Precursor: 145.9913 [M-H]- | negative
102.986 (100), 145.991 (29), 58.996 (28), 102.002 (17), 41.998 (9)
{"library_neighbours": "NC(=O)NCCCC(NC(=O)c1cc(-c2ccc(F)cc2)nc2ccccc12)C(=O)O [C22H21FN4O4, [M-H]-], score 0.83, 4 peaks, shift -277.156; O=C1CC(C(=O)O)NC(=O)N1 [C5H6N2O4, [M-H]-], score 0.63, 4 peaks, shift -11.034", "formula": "C4H5NO3S", "fragments": "102.986 C3H3O2S-; 102.002 C3H4NOS-; 58.996 C2H3S-", "name": "Procysteine", "smiles": "O=C1NC(C(=O)O)CS1", "instrument": "Orbitrap ID-X, MSn scans merged into one pseudo-MS2", "collision_energy": "stepped or merged NCE 20/30/40/60"}
